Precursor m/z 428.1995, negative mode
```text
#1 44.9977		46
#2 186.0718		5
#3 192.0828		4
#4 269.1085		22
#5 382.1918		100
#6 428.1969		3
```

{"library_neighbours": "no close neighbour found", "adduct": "[M+HCOO]-", "neutral_mass": "383.2009", "candidate_formulas": "C15H26FN9S (-0.8 ppm), C22H26FN3O2 (+1.0 ppm), C15H34N3O4PS (+1.4 ppm), C14H30FN5O4S (+2.7 ppm), C12H27F2N9OS (-3.7 ppm); 28 CHNOPSFCl formulas within 5 ppm", "formula": "C22H26FN3O2", "fragments": "382.1918 C22H25FN3O2-; 192.0828 C11H11FNO-; 186.0718 C12H9FN-", "groups": "amide, benzene ring, pyridine, aryl fluoride", "name": "Losmapimod", "smiles": "Cc1c(F)cc(C(=O)NC2CC2)cc1-c1ccc(C(=O)NCC(C)(C)C)cn1", "instrument": "Orbitrap ID-X", "collision_energy": "stepped or merged NCE 15/20/60"}
